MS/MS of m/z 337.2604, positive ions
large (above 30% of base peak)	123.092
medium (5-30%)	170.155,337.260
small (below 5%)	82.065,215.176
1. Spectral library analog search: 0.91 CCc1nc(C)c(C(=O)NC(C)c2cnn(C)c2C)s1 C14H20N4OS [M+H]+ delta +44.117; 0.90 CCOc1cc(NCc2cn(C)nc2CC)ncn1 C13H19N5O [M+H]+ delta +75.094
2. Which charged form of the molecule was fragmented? [M+H]+
3. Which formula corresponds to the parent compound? C18H32N4O2
4. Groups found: amide, tertiary amine, morpholine, pyrazole
5. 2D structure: Cc1nn(C)cc1C(C)NC(=O)C(C(C)C)N1CC(C)OC(C)C1
6. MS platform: Bruker timsTOF Pro 2
7. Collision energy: 20/40/60 eV combined
8. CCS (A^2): 186.9
